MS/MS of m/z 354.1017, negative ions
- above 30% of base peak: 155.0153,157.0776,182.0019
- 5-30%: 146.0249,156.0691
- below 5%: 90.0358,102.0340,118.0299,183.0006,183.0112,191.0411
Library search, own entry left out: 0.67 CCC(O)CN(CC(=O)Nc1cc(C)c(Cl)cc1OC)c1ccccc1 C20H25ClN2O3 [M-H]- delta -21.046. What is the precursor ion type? [M-H]-. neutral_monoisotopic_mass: 355.1088. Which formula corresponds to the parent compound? C19H18ClN3O2. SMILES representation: COc1cc(Cl)c(C)cc1NC(=O)c1nc(-c2ccccc2)[nH]c1C. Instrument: Bruker timsTOF Pro 2. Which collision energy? 60 eV. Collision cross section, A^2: 189.7.
